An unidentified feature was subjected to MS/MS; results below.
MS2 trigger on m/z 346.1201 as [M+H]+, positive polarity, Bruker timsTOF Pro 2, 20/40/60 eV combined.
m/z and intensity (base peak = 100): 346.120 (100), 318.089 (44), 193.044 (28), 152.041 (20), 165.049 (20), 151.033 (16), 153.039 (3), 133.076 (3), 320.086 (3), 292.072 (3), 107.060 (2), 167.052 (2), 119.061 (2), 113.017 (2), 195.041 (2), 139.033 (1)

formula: C15H18F3N3OS
smiles: Cc1cn2c(CCC(=O)N(CC(F)(F)F)C3CCC3)csc2n1
